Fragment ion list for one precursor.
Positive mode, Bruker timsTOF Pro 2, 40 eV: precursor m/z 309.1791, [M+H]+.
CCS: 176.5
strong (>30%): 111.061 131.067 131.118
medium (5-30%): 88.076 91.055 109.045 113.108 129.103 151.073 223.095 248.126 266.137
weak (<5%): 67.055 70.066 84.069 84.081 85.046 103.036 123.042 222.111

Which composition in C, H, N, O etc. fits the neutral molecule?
C14H23F3N2O2
Elucidated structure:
C1CC(C(=O)N2CCN(CCO)CC2)CC(C(F)(F)F)C1
